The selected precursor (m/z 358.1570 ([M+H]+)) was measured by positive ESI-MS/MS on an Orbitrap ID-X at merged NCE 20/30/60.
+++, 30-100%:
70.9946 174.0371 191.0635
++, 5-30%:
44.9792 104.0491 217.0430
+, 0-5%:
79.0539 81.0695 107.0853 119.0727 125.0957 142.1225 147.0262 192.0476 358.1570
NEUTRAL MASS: 357.1511
PRECURSOR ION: C19H24N3O2S+
FRAGMENTS: 217.0430 C11H9N2OS+, 191.0635 C10H11N2S+, 174.0371 C10H8NS+
FORMULA: C19H23N3O2S
RDBE: 10
GROUPS: urea; benzene ring; thiazole
SMILES: O=C(NCc1csc(-c2ccccc2)n1)NC1CCCC2OCCC12
